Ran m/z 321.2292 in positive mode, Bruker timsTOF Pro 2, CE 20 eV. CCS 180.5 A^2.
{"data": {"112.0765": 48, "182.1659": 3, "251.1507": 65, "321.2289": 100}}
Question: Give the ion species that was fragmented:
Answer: [M+H]+
Question: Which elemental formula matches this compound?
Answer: C17H28N4O2
Question: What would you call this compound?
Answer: N-[5-ethyl-1-(pentan-3-yl)-1H-pyrazol-4-yl]-1-methyl-6-oxopiperidine-2-carboxamide
Question: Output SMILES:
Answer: CCc1c(NC(=O)C2CCCC(=O)N2C)cnn1C(CC)CC
